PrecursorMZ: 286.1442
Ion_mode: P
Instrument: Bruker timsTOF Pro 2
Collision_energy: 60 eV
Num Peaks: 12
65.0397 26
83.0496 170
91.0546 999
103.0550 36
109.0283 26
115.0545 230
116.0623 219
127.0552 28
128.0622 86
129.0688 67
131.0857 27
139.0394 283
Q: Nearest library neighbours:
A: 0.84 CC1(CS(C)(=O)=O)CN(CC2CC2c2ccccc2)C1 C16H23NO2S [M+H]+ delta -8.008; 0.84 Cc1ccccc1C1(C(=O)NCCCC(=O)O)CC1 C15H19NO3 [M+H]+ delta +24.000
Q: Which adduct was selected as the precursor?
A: [M+H]+
Q: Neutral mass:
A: 285.1365
Q: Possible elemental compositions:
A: C17H19NO3 (+1.5 ppm), C12H22F3NOS (-1.7 ppm), C8H24N5O2PS (-6.7 ppm), C10H16FN7O2 (+6.9 ppm), C12H25F2NS2 (-9.6 ppm); 24 CHNOPSFCl formulas within 10 ppm
Q: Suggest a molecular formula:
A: C17H19NO3
Q: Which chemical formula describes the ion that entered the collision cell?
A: C17H20NO3+
Q: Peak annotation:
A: 139.0394 C7H7O3+; 115.0545 C9H7+; 91.0546 C7H7+
Q: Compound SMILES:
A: Cc1cc(CO)oc1C(=O)NCC1CC1c1ccccc1
